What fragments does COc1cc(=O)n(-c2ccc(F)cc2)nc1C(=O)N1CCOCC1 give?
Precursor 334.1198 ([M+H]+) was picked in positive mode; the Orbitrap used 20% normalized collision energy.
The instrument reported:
114.055:2 C5H8NO2+ / 123.035:4 / 247.051:16 C12H8FN2O3+ / 265.062:17 / 334.119:100 C16H17FN3O4+
